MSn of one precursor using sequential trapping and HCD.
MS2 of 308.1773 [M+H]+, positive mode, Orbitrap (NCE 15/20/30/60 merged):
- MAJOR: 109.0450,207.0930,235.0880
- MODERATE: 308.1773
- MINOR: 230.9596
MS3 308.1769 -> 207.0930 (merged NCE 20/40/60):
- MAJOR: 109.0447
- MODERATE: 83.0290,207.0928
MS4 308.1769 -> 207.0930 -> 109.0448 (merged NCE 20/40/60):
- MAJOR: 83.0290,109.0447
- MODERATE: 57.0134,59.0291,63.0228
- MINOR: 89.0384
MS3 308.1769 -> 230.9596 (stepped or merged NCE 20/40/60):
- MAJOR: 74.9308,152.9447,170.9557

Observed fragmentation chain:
C16H23FN3O2+ -(C5H11NO)-> C11H12FN2O+ -(C4H6N2O)-> C7H6F+
formula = C16H22FN3O2
name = 2-{3-[(4-FLUOROPHENYL)METHYL]-2-OXOIMIDAZOLIDIN-1-YL}-N-(2-METHYLPROPYL)ACETAMIDE
smiles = c1cc(F)ccc1CN1CCN(CC(=O)NCC(C)C)C1=O
